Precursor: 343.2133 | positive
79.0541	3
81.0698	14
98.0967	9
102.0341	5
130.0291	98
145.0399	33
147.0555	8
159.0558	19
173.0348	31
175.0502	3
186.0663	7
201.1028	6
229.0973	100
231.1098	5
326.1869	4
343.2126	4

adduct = [M+H]+
neutral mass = 342.2056
candidate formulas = C19H26N4O2 (+1.3 ppm), C14H27ClN8 (+3.8 ppm), C18H30O6 (+5.2 ppm), C14H24F2N8 (-9.3 ppm); 34 CHNOPSFCl formulas within 10 ppm
formula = C19H26N4O2
fragments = 229.0973 C13H13N2O2+; 173.0348 C9H5N2O2+; 159.0558 C9H7N2O+; 145.0399 C8H5N2O+; 130.0291 C8H4NO+
name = 4-[4-(aminomethyl)-2-methylpyrrolidine-1-carbonyl]-2-(2-methylpropyl)-1,2-dihydrophthalazin-1-one
smiles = CC(C)Cn1nc(C(=O)N2CC(CN)CC2C)c2ccccc2c1=O
instrument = Bruker timsTOF Pro 2
collision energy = 40 eV
ccs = 181.0
